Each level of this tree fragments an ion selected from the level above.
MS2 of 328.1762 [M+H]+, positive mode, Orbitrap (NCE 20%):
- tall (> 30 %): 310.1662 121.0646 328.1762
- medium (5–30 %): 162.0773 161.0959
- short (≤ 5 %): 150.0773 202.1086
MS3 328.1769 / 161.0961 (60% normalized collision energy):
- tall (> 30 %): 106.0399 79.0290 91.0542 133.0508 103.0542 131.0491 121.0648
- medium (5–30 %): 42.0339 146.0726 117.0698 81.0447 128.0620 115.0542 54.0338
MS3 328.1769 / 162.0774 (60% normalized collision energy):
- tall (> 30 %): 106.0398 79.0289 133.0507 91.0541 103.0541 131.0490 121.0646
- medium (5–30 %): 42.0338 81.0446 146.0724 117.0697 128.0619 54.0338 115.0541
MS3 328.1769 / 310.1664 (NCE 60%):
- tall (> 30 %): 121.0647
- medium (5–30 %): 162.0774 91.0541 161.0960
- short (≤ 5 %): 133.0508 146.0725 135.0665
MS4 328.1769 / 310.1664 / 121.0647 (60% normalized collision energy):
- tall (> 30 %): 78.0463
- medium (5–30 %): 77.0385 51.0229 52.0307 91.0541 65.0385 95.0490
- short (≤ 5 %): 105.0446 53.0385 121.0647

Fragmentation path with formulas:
C17H22N5O2+, minus C6H9N5O gives C11H13O+
C17H22N5O2+, minus C10H14O2 gives C7H8N5+
C17H22N5O2+, minus H2O gives C17H20N5O+, minus C9H11N5 gives C8H9O+
- What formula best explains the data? C17H21N5O2
- Structural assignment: COc1ccc(CC(C)(O)CNc2ncnc3c2ncn3C)cc1
